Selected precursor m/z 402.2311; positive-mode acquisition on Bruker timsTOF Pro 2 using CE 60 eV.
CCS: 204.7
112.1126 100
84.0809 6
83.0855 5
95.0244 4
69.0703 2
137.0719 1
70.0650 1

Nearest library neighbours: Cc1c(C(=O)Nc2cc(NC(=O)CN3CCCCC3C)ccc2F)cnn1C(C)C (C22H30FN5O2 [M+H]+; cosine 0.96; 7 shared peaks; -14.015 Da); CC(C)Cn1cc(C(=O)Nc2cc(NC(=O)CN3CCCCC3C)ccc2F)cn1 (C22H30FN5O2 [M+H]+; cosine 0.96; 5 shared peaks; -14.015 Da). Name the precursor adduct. [M+H]+. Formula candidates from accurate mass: C21H28FN5O2 (+2.8 ppm), C21H37ClNO2P (-3.0 ppm), C16H26F3N9 (-6.2 ppm); 59 CHNOPSFCl formulas within 10 ppm. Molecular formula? C21H28FN5O2. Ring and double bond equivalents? 10. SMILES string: CC1CCCCN1CC(=O)Nc1ccc(F)c(NC(=O)c2cnn(C(C)C)c2)c1.
